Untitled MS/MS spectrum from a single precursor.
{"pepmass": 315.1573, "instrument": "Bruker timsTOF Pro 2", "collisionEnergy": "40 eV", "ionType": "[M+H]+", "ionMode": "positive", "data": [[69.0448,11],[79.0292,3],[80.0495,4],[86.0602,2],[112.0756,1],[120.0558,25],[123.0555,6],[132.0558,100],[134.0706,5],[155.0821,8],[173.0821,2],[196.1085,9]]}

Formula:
C15H18N6O2
Can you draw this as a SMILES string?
COC1CC(c2nc(C)no2)N(Cc2cnc3ncccn23)C1
Identity:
5-[(2R,4R)-1-({imidazo[1,2-a]pyrimidin-3-yl}methyl)-4-methoxypyrrolidin-2-yl]-3-methyl-1,2,4-oxadiazole
